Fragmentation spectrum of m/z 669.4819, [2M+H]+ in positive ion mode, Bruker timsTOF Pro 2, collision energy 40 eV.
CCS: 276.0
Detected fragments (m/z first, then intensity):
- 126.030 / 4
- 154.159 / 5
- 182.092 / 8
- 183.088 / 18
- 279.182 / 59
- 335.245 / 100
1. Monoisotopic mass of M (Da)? 334.2369
2. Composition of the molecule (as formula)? C18H30N4O2
3. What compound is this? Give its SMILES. CC1CCC(N(C(=O)Cn2cnn(C(C)(C)C)c2=O)C2CC2)CC1
